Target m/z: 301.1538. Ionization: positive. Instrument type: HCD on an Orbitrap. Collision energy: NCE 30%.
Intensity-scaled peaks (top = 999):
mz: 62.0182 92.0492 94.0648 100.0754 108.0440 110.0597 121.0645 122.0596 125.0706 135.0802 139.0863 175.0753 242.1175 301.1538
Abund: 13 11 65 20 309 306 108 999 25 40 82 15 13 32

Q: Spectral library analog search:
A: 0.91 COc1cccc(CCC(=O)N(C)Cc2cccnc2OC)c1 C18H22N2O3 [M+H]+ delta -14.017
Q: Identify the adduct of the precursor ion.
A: [M+H]+
Q: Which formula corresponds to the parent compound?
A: C17H20N2O3
Q: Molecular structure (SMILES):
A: c1cc(CCC(=O)NCc2cccnc2OC)ccc1OC
